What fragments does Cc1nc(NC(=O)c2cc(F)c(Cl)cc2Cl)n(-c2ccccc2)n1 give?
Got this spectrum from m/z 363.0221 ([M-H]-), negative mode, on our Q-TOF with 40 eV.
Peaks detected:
m (5–30 %): 286.0166. s (> 30 %): 162.9521 [C6H2Cl2F-]	230.9535.
CCS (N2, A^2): 179.9
